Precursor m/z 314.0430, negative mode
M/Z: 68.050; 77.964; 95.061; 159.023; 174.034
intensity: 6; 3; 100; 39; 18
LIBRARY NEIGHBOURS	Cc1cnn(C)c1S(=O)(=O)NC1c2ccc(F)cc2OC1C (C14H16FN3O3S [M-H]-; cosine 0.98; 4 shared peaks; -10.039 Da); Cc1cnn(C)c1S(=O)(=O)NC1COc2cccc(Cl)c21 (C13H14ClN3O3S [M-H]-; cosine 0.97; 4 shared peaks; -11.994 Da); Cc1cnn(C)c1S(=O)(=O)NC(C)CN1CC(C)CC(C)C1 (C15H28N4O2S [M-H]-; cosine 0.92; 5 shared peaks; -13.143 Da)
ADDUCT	[M-H]-
NEUTRAL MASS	315.0501
FORMULA	C9H12F3N3O4S
RDBE	4
GROUPS	carboxylic acid; sulfonamide; pyrazole; trifluoromethyl
SMILES	OC(=O)C(CC(F)(F)F)NS(=O)(=O)c1c(C)cnn1C
INSTRUMENT	Bruker timsTOF Pro 2
COLLISION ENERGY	40 eV
CCS	164.8
